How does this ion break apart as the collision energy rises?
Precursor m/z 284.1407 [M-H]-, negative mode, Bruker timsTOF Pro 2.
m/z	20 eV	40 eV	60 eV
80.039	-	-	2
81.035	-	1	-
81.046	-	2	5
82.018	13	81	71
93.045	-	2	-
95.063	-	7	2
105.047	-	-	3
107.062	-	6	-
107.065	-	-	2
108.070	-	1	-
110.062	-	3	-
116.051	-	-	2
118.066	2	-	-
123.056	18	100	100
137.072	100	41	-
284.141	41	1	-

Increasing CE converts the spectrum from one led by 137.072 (C7H9N2O-) to one led by 123.056 (C6H7N2O-).
What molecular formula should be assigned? C16H19N3O2. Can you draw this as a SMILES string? C(C(=O)NCc1ccccc1C)n1cnc(C)c(C)c1=O.
